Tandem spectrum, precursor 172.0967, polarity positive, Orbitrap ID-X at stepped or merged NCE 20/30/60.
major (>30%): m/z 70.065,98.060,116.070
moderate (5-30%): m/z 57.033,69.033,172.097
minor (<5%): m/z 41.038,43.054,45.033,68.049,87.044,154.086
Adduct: [M+H]+
Formula: C8H13NO3
Smiles: CCC(=O)N1CCC(C(=O)O)C1
